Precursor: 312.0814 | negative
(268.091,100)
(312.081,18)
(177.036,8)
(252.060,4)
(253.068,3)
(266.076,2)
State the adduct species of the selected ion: [M-H]-. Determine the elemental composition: C16H15N3O2S. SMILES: Cc1nc(Nc2ccc(C(=O)O)cc2)c2c(C)c(C)sc2n1. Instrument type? Orbitrap ID-X. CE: NCE 45.
